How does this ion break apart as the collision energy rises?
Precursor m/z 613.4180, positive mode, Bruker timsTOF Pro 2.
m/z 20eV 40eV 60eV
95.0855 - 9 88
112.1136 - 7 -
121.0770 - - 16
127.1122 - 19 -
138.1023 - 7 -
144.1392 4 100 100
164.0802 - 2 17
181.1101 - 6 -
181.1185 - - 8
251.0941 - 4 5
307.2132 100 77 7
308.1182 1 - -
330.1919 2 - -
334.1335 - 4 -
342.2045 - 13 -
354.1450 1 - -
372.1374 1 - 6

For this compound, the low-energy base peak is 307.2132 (C16H27N4O2+) and the high-energy base peak is 144.1392 (C8H18NO+).
Q: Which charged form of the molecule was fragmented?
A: [2M+H]+
Q: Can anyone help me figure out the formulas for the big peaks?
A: 307.2132 C16H27N4O2+, 164.0802 C8H10N3O+, 144.1392 C8H18NO+, 127.1122 C8H15O+, 121.0770 C7H9N2+, 95.0855 C7H11+
Q: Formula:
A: C16H26N4O2
Q: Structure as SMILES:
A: COCC1CCC(NC(=O)NC2CCc3cn[nH]c3C2)CC1
